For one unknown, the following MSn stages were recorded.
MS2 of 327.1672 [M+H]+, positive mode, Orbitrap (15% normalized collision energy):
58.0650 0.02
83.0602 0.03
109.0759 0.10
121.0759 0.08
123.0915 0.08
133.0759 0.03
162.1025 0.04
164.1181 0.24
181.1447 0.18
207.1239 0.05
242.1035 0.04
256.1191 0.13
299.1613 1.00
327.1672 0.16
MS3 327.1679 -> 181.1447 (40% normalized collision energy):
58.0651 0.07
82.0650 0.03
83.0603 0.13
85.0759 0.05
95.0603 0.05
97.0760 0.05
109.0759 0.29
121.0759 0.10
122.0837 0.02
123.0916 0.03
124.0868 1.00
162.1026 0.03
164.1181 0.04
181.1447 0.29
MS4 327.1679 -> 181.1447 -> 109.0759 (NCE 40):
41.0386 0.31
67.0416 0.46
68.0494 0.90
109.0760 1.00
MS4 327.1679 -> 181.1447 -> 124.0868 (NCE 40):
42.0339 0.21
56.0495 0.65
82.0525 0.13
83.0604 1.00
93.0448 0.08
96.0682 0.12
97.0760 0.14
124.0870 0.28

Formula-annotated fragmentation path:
C15H19N8O+ -(C6H2N4O)-> C9H17N4+ -(C3H8N2)-> C6H9N2+
C15H19N8O+ -(C6H2N4O)-> C9H17N4+ -(C3H7N)-> C6H10N3+
{"formula": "C15H18N8O", "smiles": "C(=O)(NC1CN(C)CC1c1cncn1C)c1ccn2nnnc2c1"}
